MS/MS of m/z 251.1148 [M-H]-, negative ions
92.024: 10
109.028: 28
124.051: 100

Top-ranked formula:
C11H16N4O3
Translate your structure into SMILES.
COc1nccc(NC(=O)NC2(CO)CCC2)n1
Instrument:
Bruker timsTOF Pro 2
Energy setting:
40 eV
Collision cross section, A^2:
181.4
